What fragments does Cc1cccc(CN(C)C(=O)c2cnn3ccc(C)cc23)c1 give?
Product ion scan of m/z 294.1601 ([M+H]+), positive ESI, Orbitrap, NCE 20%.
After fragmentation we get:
**above 30% of base peak** 159.0552
**5-30%** 105.0699; 237.1387; 294.1602
